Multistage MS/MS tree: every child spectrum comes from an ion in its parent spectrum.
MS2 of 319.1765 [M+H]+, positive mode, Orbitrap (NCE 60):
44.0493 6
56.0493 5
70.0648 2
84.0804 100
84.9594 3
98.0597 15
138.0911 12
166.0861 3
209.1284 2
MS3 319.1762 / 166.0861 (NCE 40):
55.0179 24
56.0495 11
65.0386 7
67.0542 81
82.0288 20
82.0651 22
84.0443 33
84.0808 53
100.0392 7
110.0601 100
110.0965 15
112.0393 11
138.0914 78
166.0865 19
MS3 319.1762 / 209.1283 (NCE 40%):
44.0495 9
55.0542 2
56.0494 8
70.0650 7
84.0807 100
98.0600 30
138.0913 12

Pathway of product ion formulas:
C16H23N4O3+, minus C7H11N3O gives C9H12NO2+
C16H23N4O3+, minus C5H6N2O gives C11H17N2O2+
1. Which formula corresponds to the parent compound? C16H22N4O3
2. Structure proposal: Cc1ccc(OC2CCCN(C(=O)C3CC(=O)N(C)C3)C2)nn1
